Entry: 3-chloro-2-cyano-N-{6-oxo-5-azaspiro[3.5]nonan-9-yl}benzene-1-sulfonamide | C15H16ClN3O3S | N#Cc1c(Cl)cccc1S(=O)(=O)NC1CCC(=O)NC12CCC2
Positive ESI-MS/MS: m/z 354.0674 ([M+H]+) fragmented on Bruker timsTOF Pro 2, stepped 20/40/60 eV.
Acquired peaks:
- HIGH: 82.0656 [C5H8N+], 138.0919 [C8H12NO+], 354.0680 [C15H17ClN3O3S+]
- MID: 77.0390 [C6H5+], 79.0547 [C6H7+], 91.0547 [C7H7+], 93.0704 [C7H9+], 94.0664 [C6H8N+], 95.0858 [C7H11+], 96.0814 [C6H10N+], 110.0970 [C7H12N+], 121.0653 [C8H9O+]
Collision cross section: 172.6
